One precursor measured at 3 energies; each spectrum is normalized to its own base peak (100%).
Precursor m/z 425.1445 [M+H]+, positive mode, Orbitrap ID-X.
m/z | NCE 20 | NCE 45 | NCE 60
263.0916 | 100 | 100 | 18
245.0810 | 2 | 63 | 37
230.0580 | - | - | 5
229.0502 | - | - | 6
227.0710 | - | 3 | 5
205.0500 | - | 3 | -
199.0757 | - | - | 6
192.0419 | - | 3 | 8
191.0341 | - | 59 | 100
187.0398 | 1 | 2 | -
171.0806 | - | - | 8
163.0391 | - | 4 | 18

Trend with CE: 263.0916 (C14H15O5+) dominant early, 191.0341 (C10H7O4+) dominant late.
{"fragments": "263.0916 C14H15O5+, 245.0810 C14H13O4+, 191.0341 C10H7O4+, 163.0391 C9H7O3+", "formula": "C20H24O10", "smiles": "CC(C)(O)C1Cc2cc3ccc(=O)oc3c(OC3OC(CO)C(O)C(O)C3O)c2O1", "name": "Rutarin"}
